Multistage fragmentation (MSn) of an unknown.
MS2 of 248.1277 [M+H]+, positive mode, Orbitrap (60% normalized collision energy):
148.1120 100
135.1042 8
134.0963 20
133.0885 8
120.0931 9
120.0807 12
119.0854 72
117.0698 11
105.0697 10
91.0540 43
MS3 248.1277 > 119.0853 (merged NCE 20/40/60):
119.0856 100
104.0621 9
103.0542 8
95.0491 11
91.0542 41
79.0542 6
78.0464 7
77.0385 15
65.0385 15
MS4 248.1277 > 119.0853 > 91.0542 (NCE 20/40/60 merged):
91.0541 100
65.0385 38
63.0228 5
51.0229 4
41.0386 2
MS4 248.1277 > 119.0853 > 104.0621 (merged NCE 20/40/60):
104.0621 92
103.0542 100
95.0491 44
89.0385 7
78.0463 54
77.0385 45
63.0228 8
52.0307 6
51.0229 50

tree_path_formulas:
C14H18NO3+ -(C5H7NO3)-> C9H11+ -(C2H4)-> C7H7+
C14H18NO3+ -(C5H7NO3)-> C9H11+ -(CH3)-> C8H8+
Q: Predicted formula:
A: C14H17NO3
Q: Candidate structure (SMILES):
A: Cc1cc(C)c(N2CC(C(=O)O)CC2=O)c(C)c1
